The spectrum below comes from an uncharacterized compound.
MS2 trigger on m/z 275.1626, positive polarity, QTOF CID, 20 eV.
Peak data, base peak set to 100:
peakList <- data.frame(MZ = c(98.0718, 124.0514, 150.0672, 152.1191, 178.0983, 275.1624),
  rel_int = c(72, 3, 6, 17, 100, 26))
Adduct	[M+H]+
Formula	C13H18N6O
Smiles	Cn1ccc(NC(=O)Nc2cc(C3CCC3)nn2C)n1
